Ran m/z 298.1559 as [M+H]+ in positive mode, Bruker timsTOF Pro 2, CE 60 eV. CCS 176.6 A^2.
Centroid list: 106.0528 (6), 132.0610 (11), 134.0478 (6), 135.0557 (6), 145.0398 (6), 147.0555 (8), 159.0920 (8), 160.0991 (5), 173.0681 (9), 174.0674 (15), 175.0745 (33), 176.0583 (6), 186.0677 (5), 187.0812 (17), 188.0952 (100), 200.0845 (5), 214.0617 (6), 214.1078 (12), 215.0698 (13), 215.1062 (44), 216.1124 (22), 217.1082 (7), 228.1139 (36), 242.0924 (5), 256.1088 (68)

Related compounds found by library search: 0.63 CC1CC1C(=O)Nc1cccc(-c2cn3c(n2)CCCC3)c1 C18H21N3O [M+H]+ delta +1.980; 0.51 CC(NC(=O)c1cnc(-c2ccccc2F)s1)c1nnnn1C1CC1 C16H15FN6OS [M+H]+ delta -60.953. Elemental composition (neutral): C17H19N3O2. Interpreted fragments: 256.1088 C14H14N3O2+, 228.1139 C13H14N3O+, 216.1124 C12H14N3O+, 188.0952 C11H12N2O+, 174.0674 C9H8N3O+. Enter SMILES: C=CCCC(=O)Nc1ccc2nc3n(c(=O)c2c1)CCCC3.
